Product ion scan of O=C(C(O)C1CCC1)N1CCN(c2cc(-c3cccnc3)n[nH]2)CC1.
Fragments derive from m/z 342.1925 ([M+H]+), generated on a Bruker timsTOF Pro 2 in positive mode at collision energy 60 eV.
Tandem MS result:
strong (>30%): 117.057 [C8H7N+] 118.065 [C8H8N+] 173.083 [C9H9N4+] 187.098 [C10H11N4+] 230.141 [C12H16N5+]
medium (5-30%): 104.050 [C7H6N+] 116.050 131.062
CCS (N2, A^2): 193.6
